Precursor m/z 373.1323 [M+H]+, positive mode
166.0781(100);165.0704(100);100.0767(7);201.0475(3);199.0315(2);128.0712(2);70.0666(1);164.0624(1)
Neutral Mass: 372.1241
Formula: C20H21ClN2O3
Fragments: 166.0781 C13H10+, 165.0704 C13H9+, 100.0767 C5H10NO+
Smiles: O=C(CN1CCCC1C(=O)O)NC(c1ccccc1)c1cccc(Cl)c1
Name: 1-({[(3-chlorophenyl)(phenyl)methyl]carbamoyl}methyl)pyrrolidine-2-carboxylic acid
Instrument: Bruker timsTOF Pro 2
Collision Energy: 60 eV
Ccs: 195.5
